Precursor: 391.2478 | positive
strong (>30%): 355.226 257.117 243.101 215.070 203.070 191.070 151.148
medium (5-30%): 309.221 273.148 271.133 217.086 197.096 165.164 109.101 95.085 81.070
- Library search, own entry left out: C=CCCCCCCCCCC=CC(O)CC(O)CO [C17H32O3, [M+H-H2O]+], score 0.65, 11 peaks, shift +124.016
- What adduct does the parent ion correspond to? [M+H]+
- Monoisotopic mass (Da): 390.2406
- Neutral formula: C23H34O5
- Assigned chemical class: Benzene and substituted derivatives / Phenoxyacetic acid derivatives
- Substance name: Treprostinil
- Translate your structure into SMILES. CCCCCC(O)CCC1C(O)CC2Cc3c(cccc3OCC(=O)O)CC21
- Which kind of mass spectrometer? Orbitrap ID-X
- Which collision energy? NCE 20
